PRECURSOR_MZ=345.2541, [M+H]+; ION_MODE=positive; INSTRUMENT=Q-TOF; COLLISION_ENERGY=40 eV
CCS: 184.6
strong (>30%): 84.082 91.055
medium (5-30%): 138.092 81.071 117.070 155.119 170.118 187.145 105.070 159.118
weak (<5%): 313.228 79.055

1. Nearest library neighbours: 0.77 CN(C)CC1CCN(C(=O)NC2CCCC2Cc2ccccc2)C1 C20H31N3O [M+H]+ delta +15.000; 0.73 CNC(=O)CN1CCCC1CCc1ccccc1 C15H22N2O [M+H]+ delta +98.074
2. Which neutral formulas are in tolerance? C21H32N2O2 (+1.3 ppm), C16H32F4N2O (+5.1 ppm), C16H30F2N6 (-9.2 ppm), C18H33F5 (-9.9 ppm); 14 CHNOPSFCl formulas within 10 ppm
3. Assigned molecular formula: C21H32N2O2
4. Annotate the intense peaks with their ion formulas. 138.092 C8H12NO+, 91.055 C7H7+, 84.082 C5H10N+
5. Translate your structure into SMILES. COCCC(=O)N1CCC(NC2CCC(C)(c3ccccc3)C2)CC1
